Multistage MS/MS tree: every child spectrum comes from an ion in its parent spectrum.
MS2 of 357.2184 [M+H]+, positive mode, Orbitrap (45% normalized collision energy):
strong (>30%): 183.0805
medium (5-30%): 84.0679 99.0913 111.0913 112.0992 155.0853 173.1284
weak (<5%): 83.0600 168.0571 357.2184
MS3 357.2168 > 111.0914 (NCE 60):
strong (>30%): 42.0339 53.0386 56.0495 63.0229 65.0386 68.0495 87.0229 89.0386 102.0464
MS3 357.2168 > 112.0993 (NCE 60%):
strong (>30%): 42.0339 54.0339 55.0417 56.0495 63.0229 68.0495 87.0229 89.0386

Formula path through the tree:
C21H29N2O3+ -(C15H18O3)-> C6H11N2+
C21H29N2O3+ -(C15H17O3)-> C6H12N2+
FORMULA	C21H28N2O3
SMILES	OCCOCCN1CCN(Cc2cccc(Oc3ccccc3)c2)CC1
